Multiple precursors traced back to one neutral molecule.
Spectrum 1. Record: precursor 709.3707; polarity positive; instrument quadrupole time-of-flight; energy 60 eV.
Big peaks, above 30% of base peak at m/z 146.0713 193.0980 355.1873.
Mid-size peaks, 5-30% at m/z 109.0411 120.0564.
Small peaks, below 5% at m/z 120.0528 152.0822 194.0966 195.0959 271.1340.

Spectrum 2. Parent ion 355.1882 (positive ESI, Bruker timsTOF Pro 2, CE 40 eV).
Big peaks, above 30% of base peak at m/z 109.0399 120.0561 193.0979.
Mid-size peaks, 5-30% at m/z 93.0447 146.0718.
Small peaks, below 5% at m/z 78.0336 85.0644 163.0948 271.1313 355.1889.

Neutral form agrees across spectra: 354.1817 from 709.3707 as [2M+H]+, 354.1809 from 355.1882 as [M+H]+.
- Molecular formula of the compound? C18H22N6O2
- Peak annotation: from the [M+H]+ precursor, 193.0979 C10H13N2O2+; 146.0718 C8H8N3+; 120.0561 C6H6N3+; 109.0399 C5H5N2O+; 93.0447 C5H5N2+
- Structure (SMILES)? Cc1c(C(=O)NC(C)c2nnc3ccccn23)cnn1C1CCOCC1
